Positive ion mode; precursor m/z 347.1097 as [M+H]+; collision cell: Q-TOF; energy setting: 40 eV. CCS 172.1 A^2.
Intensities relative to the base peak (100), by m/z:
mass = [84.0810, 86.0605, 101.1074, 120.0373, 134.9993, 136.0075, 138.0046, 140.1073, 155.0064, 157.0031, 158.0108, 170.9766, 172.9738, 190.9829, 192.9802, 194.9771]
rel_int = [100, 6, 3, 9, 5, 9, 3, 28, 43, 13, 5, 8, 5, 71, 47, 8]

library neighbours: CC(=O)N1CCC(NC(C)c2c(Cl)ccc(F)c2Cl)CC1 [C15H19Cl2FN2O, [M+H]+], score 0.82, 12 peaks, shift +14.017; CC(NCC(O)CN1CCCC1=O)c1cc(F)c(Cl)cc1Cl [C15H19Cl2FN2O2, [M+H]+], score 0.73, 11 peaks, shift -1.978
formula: C16H21Cl2FN2O
smiles: CCC(=O)N1CCC(NC(C)c2c(Cl)ccc(F)c2Cl)CC1
